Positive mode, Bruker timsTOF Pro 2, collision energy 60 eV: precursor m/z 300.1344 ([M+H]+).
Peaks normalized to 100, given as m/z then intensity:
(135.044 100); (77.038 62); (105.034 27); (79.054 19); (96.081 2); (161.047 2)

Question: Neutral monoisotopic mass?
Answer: 299.1270
Question: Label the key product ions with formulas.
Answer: 135.044 C8H7O2+, 105.034 C7H5O+, 77.038 C6H5+
Question: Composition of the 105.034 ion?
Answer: C7H5O+
Question: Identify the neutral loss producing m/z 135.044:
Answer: C8H11N3O
Question: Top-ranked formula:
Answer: C16H17N3O3
Question: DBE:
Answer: 10
Question: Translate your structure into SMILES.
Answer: c1c(Cc2noc(C34CCN(CC3)C4)n2)ccc2c1OCO2
